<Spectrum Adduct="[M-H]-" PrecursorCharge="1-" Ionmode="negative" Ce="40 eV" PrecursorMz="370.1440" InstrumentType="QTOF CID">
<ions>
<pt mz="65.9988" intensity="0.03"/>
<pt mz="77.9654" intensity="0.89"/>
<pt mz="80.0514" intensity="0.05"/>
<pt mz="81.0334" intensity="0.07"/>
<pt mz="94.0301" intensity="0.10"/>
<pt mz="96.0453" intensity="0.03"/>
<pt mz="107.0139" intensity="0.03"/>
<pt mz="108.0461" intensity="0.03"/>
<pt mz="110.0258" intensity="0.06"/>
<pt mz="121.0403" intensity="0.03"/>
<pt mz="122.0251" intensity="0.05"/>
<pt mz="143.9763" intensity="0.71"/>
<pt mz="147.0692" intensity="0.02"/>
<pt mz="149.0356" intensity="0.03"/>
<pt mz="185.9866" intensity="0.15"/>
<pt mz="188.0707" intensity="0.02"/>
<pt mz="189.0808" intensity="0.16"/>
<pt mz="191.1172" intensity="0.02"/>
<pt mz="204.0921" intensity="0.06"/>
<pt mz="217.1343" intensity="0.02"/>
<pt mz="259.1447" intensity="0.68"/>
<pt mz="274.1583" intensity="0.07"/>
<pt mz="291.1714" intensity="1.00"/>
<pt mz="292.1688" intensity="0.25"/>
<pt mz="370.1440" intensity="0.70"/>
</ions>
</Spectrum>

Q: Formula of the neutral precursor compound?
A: C16H25N3O5S
Q: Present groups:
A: amide; methoxy; tertiary amine; sulfonamide; pyrrolidine; furan
Q: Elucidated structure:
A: O=C(c1cc(S(N)(=O)=O)oc1C)N1CC(OC)CC1CN1CCCC1
